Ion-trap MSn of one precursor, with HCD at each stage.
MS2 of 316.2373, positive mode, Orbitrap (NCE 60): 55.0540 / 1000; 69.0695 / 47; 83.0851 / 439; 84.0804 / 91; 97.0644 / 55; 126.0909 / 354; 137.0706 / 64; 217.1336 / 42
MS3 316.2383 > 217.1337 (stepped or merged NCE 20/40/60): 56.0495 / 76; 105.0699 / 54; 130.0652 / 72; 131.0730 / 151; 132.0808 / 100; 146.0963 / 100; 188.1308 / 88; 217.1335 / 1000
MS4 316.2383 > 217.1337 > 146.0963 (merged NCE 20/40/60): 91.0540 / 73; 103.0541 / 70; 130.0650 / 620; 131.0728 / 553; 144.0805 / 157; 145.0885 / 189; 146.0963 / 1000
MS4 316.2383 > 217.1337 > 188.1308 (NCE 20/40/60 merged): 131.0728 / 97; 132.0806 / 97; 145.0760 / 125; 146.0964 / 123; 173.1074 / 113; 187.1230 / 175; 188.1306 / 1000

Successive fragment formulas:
C19H30N3O+ -(C6H13N)-> C13H17N2O+ -(C3H5NO)-> C10H12N+
C19H30N3O+ -(C6H13N)-> C13H17N2O+ -(CHO)-> C12H16N2+
1. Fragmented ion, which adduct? [M+H]+
2. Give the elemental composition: C19H29N3O
3. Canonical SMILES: Cc1cccc(N2CCN(C(=O)N3CCC(C)CC3)CC2)c1C
